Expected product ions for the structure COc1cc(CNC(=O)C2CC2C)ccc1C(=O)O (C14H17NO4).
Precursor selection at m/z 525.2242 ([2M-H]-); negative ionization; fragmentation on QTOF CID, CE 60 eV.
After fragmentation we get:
98.059	4
120.046	28
134.063	8
144.045	5
160.042	4
162.058	3
185.084	4
188.108	5
218.119	100
